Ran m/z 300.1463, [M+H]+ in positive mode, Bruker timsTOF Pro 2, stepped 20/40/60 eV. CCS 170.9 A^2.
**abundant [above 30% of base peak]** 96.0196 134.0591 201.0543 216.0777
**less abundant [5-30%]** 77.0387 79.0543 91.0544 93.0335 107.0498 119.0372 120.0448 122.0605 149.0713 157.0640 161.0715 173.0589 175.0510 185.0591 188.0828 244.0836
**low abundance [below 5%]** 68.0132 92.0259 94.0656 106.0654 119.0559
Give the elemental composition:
C15H17N5O2
Structure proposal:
c1ccc(OC)c(-c2noc(-c3cn(C(C)(C)C)nn3)n2)c1
